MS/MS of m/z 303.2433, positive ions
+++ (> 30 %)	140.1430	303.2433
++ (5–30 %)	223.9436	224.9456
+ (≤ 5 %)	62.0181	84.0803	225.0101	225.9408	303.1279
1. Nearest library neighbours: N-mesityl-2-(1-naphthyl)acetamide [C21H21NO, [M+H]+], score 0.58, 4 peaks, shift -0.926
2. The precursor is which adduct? [M+H]+
3. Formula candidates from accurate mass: C19H30N2O (+0.7 ppm), C16H31FN2O2 (-3.1 ppm), C17H35O2P (-4.8 ppm)
4. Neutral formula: C19H30N2O
5. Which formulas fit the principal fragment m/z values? 140.1430 C9H18N+
6. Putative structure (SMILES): Cc1cc(C)c(NC(=O)C2CCCN2CCC(C)C)c(C)c1
7. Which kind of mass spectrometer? Orbitrap ID-X
8. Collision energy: 20% (normalized)
